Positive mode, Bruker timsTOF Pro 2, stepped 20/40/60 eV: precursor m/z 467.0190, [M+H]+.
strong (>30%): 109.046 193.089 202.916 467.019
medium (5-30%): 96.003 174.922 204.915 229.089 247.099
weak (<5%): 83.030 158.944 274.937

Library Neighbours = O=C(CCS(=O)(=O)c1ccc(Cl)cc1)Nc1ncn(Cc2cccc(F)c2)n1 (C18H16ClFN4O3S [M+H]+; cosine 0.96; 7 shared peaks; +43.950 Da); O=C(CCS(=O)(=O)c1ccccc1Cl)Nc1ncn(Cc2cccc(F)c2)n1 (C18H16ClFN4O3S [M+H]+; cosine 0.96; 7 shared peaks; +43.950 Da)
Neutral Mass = 466.0111
Formula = C18H16BrFN4O3S
Diagnostic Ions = 109.046 = fluorobenzyl
Name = 3-(3-bromobenzenesulfonyl)-N-{1-[(3-fluorophenyl)methyl]-1H-1,2,4-triazol-3-yl}propanamide
Smiles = O=C(CCS(=O)(=O)c1cccc(Br)c1)Nc1ncn(Cc2cccc(F)c2)n1
